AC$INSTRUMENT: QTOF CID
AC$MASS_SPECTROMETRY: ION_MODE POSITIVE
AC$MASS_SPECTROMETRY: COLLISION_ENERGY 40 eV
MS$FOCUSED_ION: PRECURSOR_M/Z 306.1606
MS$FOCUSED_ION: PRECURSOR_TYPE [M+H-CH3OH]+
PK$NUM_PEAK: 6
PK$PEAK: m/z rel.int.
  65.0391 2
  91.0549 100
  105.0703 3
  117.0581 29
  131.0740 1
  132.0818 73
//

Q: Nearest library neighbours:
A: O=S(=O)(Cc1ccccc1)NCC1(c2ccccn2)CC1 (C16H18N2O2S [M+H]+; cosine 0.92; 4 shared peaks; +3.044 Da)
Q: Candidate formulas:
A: C14H29Cl2N5 (-1.4 ppm), C20H23N3O2 (+1.5 ppm), C13H28FN5S2 (+7.5 ppm), C15H21F2N7 (-9.2 ppm), C17H24F5N (-9.9 ppm); 30 CHNOPSFCl formulas within 10 ppm
Q: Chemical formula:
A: C20H23N3O2
Q: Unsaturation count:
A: 11
Q: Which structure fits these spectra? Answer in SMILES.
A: COCc1ccccc1NC(C)c1nnc(-c2ccc(C)c(C)c2)o1
